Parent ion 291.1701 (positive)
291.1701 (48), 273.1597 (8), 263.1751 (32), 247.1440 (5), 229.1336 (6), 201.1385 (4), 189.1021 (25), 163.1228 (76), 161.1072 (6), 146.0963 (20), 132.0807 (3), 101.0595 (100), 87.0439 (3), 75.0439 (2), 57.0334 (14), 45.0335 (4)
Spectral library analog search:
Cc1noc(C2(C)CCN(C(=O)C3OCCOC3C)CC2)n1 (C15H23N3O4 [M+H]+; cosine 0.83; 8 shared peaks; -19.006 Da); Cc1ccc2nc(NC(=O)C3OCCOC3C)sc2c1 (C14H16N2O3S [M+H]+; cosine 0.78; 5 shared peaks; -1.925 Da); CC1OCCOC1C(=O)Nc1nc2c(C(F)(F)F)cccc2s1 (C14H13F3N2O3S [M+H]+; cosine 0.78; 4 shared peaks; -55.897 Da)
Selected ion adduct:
[M+H]+
Monoisotopic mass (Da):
290.1630
Formulas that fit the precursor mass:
C16H22N2O3 (-0.8 ppm), C11H22F4N2O2 (+3.7 ppm), C9H19FN8O2 (+4.6 ppm), C13H23FN2O4 (-4.7 ppm); 8 CHNOPSFCl formulas within 5 ppm
Molecular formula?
C16H22N2O3
Annotated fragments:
263.1751 C15H23N2O2+; 189.1021 C11H13N2O+; 163.1228 C10H15N2+; 146.0963 C10H12N+; 101.0595 C5H9O2+
Annotated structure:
CC1OCCOC1C(=O)N1CCC(c2ccccn2)CC1
Which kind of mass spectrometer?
Orbitrap ID-X
Energy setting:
NCE 30
